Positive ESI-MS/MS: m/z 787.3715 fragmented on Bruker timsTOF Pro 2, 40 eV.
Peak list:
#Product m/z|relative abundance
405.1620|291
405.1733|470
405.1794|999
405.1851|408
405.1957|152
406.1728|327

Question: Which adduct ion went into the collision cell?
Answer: [2M+Na]+
Question: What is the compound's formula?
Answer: C22H26N2O4
Question: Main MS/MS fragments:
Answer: 405.1794 C22H26N2NaO4+
